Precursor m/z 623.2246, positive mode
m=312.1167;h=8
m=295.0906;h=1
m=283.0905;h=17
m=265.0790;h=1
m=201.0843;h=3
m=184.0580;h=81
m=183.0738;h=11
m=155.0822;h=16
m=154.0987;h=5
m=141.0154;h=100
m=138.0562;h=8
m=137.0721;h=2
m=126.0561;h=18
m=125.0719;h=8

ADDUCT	[2M+H]+
FORMULA	C14H15F2N3O3
SMILES	O=C1CC(C(=O)NCCNC(=O)c2ccc(F)cc2F)CN1
INSTRUMENT	Bruker timsTOF Pro 2
COLLISION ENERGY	60 eV
CCS	235.7
